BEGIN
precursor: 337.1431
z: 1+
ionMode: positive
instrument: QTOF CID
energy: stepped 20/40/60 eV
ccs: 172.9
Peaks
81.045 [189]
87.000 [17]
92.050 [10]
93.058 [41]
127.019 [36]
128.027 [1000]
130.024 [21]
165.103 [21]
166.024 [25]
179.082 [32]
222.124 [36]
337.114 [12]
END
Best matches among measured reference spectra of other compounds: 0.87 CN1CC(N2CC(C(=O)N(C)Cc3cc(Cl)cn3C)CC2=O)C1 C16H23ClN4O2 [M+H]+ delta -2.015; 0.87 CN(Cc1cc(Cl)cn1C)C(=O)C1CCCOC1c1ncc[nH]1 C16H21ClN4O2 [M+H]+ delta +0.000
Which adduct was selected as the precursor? [M+H]+
Empirical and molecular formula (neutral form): C16H21ClN4O2
What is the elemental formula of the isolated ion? C16H22ClN4O2+
Fragment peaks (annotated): 222.124 C11H16N3O2+; 179.082 C9H11N2O2+; 128.027 C6H7ClN+; 93.058 C6H7N+; 81.045 C4H5N2+
Unsaturation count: 8
SMILES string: CN(Cc1cc(Cl)cn1C)C(=O)C1CCCOC1c1cn[nH]c1
Known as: (2R,3R)-N-[(4-chloro-1-methyl-1H-pyrrol-2-yl)methyl]-N-methyl-2-(1H-pyrazol-4-yl)oxane-3-carboxamide
